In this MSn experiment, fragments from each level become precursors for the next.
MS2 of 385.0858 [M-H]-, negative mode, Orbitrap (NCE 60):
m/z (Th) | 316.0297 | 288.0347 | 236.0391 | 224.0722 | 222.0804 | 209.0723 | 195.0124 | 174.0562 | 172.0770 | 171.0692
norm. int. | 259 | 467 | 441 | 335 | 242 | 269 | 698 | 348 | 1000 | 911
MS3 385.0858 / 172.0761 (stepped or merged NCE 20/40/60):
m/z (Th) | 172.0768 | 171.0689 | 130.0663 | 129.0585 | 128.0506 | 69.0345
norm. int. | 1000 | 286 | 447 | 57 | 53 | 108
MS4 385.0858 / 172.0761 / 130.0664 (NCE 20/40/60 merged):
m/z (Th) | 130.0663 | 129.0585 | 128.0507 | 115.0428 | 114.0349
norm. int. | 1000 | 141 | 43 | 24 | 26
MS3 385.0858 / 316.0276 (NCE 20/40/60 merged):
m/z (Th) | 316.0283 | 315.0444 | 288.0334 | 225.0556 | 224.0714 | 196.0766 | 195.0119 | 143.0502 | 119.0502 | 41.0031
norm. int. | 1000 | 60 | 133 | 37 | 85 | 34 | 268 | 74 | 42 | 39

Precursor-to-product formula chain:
C19H17N2O5S-, minus C8H7NO4S gives C11H10NO-, minus C2H2O gives C9H8N-
Question: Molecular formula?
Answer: C19H18N2O5S
Question: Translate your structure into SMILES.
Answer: Cc1noc(C)c1-c1ccc(S(=O)(=O)Nc2ccc3c(c2)OCCO3)cc1
Question: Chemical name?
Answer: N-(2,3-DIHYDRO-1,4-BENZODIOXIN-6-YL)-4-(3,5-DIMETHYL-1,2-OXAZOL-4-YL)BENZENE-1-SULFONAMIDE
